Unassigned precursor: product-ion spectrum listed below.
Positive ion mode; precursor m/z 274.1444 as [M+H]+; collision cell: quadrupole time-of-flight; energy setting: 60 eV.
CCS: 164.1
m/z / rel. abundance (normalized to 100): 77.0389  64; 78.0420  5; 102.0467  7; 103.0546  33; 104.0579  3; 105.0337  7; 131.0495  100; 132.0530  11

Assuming [M+H]+, subtracting the adduct gives 274.1444 - 1.0073 = 273.1371 Da for the neutral.
The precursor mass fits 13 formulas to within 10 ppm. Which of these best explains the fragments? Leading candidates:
C9H19N7OS -0.2 ppm, 48%
C7H21FN5O3P +1.9 ppm, 63%
C16H19NO3 +2.3 ppm, 92%
We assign C16H19NO3, which fits the MS/MS peaks best (+2.3 ppm; RDBE = 8).
Can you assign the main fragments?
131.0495 C9H7O+, loss of C7H13NO2
105.0337 C7H5O+, loss of C9H15NO2
103.0546 C8H7+, loss of C8H13NO3
102.0467 C8H6+, loss of C8H14NO3
77.0389 C6H5+, loss of C10H15NO3; phenyl
Annotated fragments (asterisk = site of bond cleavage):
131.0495 *Cc1cc2ccccc2o1
Result: rac-(2R,4R)-1-[(1-benzofuran-2-yl)methyl]-2-methylpiperidine-4-carboxylic acid | C16H19NO3 | CC1CC(C(=O)O)CCN1Cc1cc2ccccc2o1
